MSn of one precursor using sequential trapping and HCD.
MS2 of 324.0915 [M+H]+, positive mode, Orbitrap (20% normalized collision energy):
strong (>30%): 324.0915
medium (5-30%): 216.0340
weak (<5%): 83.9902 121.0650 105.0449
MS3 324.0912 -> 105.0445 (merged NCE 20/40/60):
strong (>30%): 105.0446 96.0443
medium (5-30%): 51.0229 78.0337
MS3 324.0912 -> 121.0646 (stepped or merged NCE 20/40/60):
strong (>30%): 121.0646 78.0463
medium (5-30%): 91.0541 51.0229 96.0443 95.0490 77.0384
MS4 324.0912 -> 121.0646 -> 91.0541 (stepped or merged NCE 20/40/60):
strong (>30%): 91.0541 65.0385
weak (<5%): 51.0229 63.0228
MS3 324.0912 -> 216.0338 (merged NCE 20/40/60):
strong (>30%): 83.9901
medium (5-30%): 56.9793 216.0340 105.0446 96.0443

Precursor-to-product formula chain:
C16H14N5OS+ -(C8H5N5S)-> C8H9O+ -(CH2O)-> C7H7+
C16H14N5OS+ -(C7H8O)-> C9H6N5S+
formula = C16H13N5OS
smiles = COc1ccc(Cc2nnc3sc(-c4ccccn4)nn23)cc1
